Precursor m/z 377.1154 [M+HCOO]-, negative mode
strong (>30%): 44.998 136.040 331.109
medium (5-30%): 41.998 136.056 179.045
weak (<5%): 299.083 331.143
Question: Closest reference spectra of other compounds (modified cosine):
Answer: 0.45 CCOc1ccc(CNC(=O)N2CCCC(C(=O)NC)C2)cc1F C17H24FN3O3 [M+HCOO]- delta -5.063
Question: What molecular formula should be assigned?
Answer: C17H17FN2O4
Question: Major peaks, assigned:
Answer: 331.109 C17H16FN2O4-, 299.083 C16H12FN2O3-, 44.998 CHO2-, 41.998 CNO-
Question: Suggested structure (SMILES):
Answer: Fc1cccc(C(CNC(=O)Nc2ccc3c(c2)OCO3)OC)c1
Question: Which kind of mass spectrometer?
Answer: Orbitrap ID-X
Question: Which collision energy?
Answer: NCE 20
